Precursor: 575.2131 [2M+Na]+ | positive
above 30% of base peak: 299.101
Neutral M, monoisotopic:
276.1110
Formula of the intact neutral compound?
C14H16N2O4
Key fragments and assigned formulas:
299.101 C14H16N2NaO4+
Instrument:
Bruker timsTOF Pro 2
CE:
stepped 20/40/60 eV
Collision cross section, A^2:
219.2
